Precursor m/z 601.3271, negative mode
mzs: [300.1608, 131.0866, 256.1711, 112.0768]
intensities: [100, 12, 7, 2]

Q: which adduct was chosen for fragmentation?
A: [2M-H]-
Q: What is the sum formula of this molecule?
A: C18H23NO3
Q: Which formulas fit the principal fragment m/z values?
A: 300.1608 C18H22NO3-, 256.1711 C17H22NO-, 131.0866 C10H11-
Q: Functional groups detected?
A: carboxylic acid, amide, benzene ring, piperidine
Q: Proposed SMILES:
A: c1ccc(C2CC(C(=O)O)CN(C(=O)C3CCCC3)C2)cc1
Q: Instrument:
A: Bruker timsTOF Pro 2
Q: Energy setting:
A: 40 eV
Q: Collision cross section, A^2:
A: 256.5
